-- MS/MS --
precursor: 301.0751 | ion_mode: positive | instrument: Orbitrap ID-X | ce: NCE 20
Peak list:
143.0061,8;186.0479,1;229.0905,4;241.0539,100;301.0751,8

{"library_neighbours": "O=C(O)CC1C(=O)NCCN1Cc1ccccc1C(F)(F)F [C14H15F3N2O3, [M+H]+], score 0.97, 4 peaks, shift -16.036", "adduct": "[M+H]+", "candidate_formulas": "C10H17FO7S (-0.3 ppm), C13H14ClFN2O3 (+0.4 ppm), C9H13ClN8S (+1.9 ppm), C10H15ClF2N2O4 (-3.4 ppm), C13H16O6S (+3.5 ppm); 26 CHNOPSFCl formulas within 5 ppm", "formula": "C13H14ClFN2O3", "neutral_losses": "C2H4O2 (acetic acid) to 241.0539", "smiles": "O=C(O)CC1C(=O)NCCN1Cc1c(F)cccc1Cl"}
